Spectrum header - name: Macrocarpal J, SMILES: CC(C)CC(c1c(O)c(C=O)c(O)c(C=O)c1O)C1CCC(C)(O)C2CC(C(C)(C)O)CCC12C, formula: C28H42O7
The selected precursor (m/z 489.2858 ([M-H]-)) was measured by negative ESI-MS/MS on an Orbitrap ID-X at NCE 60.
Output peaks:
    165.019   7
    193.014   5
    205.014   15
    207.029   100
    220.037   3
    373.273   4
    487.271   5
    489.285   6
